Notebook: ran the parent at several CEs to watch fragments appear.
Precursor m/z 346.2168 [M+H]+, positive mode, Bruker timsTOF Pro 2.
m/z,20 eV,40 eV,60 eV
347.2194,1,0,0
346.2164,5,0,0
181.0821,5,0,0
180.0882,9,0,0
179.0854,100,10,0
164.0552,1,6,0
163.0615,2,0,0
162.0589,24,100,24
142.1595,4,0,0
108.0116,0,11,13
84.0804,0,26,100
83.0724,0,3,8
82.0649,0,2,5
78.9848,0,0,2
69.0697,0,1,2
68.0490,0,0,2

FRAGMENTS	162.0589 C6H12NO2S+, 108.0116 C2H6NO2S+, 84.0804 C5H10N+
FORMULA	C16H31N3O3S
SMILES	CCC1CCCCC1CNC(=O)NC1CCCN(S(C)(=O)=O)C1
